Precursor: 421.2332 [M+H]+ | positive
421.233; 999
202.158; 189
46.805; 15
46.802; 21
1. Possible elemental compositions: C12H30F2N8O6 (+0.7 ppm), C19H36ClF3O4 (+1.2 ppm), C18H36F3O5P (+1.6 ppm), C23H28N6O2 (-3.5 ppm); 48 CHNOPSFCl formulas within 5 ppm
2. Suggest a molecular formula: C23H28N6O2
3. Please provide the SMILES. Cc1cn2c3c(=O)[nH]c(=O)n(C)c3nc2n1CCN1CCC(Cc2ccccc2)CC1
4. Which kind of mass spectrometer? Orbitrap ID-X
5. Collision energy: 20% (normalized)
